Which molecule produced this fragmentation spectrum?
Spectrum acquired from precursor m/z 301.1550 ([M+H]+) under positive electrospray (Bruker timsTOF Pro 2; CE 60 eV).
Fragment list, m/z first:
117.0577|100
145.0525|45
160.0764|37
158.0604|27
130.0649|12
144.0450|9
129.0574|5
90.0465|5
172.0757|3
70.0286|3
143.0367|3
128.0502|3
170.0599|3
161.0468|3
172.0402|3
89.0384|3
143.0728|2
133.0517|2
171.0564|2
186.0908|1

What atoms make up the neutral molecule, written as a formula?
C17H20N2O3
SMILES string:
COc1cnc2ccccc2c1C(=O)N1CCOCCC1C
